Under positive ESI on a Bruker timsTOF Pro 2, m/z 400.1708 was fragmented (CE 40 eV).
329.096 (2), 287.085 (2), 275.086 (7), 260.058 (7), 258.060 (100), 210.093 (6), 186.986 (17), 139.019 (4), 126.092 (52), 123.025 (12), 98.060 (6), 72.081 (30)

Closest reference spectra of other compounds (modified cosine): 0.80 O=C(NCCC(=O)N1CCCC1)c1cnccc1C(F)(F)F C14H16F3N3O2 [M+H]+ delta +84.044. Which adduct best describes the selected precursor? [M+H]+. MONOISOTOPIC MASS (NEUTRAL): 399.1628. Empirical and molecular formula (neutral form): C18H26FN3O4S. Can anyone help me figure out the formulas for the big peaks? 258.060 C11H13FNO3S+; 186.986 C7H4FO3S+; 126.092 C7H12NO+; 123.025 C7H4FO+; 72.081 C4H10N+. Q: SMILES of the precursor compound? CCN(CC)S(=O)(=O)c1ccc(F)c(C(=O)NCCC(=O)N2CCCC2)c1.
